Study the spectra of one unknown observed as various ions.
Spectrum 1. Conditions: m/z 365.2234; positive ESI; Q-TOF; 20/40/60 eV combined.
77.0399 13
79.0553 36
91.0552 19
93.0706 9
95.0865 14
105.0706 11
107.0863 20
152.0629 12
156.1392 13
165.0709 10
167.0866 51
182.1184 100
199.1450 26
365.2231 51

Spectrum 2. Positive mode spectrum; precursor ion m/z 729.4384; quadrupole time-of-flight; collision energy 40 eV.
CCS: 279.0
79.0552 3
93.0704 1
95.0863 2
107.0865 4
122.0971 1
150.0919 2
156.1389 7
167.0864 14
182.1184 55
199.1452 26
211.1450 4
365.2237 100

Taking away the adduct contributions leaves 364.2161 from 365.2234 as [M+H]+, 364.2156 from 729.4384 as [2M+H]+.
1. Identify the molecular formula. C23H28N2O2
2. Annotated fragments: from the [M+H]+ precursor, 199.1450 C10H19N2O2+; 182.1184 C10H16NO2+; 167.0866 C13H11+; 107.0863 C8H11+; 79.0553 C6H7+
3. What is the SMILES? COCC1(C2CCC2)CN(C(=O)NC2CC2c2ccc3ccccc3c2)C1
